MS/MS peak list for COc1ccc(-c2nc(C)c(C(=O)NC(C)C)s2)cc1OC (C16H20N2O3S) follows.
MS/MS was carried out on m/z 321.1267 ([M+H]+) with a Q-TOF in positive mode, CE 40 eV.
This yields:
# M/Z | I | label
220.0433 | 999 | C11H10NO2S+
305.0960 | 381 | C15H17N2O3S+
236.0746 | 340 | C12H14NO2S+
181.0323 | 322 | 
263.0492 | 304 | C12H11N2O3S+
192.0483 | 262 | C10H10NOS+
279.0805 | 196 | C13H15N2O3S+
321.1269 | 131 | C16H21N2O3S+
222.0464 | 107 | 
CCS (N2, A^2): 182.3
